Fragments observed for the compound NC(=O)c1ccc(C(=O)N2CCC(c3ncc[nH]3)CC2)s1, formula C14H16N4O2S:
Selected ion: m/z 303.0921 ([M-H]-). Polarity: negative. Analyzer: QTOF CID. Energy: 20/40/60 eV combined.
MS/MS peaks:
STRONG, over 30%: 260.086 | MEDIUM, 5 to 30%: 82.996, 121.078, 126.000, 303.094 | WEAK, up to 5%: 93.046, 106.054
Collision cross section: 176.4
